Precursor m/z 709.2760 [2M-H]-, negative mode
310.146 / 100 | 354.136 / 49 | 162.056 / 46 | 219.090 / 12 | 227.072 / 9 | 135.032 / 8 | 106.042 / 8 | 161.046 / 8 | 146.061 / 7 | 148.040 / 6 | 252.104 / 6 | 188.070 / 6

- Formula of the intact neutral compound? C20H21NO5
- Molecular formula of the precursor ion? C40H41N2O10-
- Structure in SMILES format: O=C(O)CC1COCCN1C(=O)c1ccc(OCc2ccccc2)cc1
- Proposed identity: 2-{4-[4-(benzyloxy)benzoyl]morpholin-3-yl}acetic acid
- MS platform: Bruker timsTOF Pro 2
- Energy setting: 60 eV
- CCS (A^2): 257.4
